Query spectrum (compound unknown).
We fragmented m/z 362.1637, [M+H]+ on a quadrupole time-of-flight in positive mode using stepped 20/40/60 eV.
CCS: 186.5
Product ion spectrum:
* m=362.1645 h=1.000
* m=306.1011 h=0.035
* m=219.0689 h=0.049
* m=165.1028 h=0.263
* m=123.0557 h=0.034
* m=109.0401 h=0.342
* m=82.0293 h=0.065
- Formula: C19H24ClN3O2
- Detected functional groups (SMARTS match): amide; benzene ring; morpholine; pyrazole; aryl chloride
- Identify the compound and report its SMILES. Cn1cc(C(=O)N2CCOC(c3ccccc3Cl)C2)c(C(C)(C)C)n1
